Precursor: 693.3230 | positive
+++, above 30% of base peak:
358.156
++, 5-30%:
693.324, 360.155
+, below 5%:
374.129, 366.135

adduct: [2M+Na]+
formula: C17H25N3O2S
precursor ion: C34H50N6NaO4S2+
fragments: 358.156 C17H25N3NaO2S+
instrument: Bruker timsTOF Pro 2
collision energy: 20 eV
ccs: 272.6
